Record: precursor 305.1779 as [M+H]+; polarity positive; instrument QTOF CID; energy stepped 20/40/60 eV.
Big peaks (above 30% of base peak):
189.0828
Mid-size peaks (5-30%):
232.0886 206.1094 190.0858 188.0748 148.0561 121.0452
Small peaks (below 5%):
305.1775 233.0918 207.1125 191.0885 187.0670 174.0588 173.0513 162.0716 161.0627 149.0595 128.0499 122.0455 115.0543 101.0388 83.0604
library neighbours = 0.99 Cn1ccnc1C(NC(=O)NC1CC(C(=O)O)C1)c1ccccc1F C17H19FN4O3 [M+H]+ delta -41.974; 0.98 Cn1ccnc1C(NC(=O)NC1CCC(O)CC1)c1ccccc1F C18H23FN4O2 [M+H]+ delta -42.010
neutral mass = 304.1699
candidate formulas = C13H22F2N4O2 (-1.5 ppm), C16H21FN4O (+2.2 ppm), C14H26FN2O2P (-3.2 ppm), C19H20N4 (+6.0 ppm), C17H30Cl2 (-6.0 ppm); 17 CHNOPSFCl formulas within 10 ppm
formula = C16H21FN4O
fragments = 232.0886 C12H11FN3O+, 189.0828 C11H10FN2+, 188.0748 C11H9FN2+
rdbe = 8
smiles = CC(C)CNC(=O)NC(c1cccc(F)c1)c1nccn1C
